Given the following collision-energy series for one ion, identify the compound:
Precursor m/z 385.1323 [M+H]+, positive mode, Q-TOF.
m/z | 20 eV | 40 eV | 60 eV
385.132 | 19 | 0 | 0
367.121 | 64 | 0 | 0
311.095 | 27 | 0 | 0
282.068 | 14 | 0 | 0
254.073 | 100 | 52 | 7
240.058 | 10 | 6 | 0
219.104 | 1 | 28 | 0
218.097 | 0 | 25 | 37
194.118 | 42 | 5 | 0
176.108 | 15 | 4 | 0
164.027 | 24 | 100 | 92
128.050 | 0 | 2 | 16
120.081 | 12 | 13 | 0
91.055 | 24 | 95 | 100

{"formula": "C21H21ClN2O3", "smiles": "CC(CN(Cc1ccccc1)C(=O)Cc1c[nH]c2cc(Cl)ccc12)C(=O)O"}
